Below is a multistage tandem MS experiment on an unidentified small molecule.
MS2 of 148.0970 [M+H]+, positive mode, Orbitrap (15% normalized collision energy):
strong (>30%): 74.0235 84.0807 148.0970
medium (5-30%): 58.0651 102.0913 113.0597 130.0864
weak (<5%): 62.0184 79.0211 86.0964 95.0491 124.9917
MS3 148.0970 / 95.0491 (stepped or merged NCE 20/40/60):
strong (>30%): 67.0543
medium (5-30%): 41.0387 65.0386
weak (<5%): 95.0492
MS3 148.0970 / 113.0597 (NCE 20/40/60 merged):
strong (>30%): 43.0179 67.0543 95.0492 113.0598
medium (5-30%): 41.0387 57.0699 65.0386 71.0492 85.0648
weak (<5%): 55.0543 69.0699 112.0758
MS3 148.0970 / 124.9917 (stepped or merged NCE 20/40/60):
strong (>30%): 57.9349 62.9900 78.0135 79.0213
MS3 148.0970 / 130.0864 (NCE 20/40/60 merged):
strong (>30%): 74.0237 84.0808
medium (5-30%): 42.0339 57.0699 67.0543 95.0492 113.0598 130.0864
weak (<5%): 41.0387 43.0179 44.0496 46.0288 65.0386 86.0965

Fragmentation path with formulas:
C6H14NO3+, minus H7NO2 gives C6H7O+
C6H14NO3+, minus H5NO gives C6H9O2+
C6H14NO3+, minus H2O gives C6H12NO2+
Write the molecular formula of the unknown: C6H13NO3. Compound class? Amino acids, peptides, and analogues. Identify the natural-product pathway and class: Amino acids and Peptides / Small peptides / Aminoacids. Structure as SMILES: CC(O)C(C)C(N)C(=O)O. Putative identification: Hydroxyisoleucine.
